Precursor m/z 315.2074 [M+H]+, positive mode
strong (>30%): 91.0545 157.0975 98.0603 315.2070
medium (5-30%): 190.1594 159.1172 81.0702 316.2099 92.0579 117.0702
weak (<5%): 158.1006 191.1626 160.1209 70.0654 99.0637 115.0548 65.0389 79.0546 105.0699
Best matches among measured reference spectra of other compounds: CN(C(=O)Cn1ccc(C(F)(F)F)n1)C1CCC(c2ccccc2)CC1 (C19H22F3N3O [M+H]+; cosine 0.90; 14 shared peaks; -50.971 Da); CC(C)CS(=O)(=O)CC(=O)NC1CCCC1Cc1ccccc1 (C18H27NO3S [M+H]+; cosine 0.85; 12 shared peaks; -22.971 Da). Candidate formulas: C19H26N2O2 (+2.2 ppm), C16H30ClF3 (+4.2 ppm), C12H23FN8O (+7.1 ppm), C14H24F2N6 (-9.3 ppm); 18 CHNOPSFCl formulas within 10 ppm. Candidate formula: C19H26N2O2. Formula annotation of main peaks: 157.0975 C7H13N2O2+, 98.0603 C5H8NO+, 91.0545 C7H7+. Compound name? N-methyl-6-oxo-N-(2-phenylcyclohexyl)piperidine-2-carboxamide. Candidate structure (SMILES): CN(C(=O)C1CCCC(=O)N1)C1CCCCC1c1ccccc1. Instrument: Bruker timsTOF Pro 2. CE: stepped 20/40/60 eV. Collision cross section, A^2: 173.7.
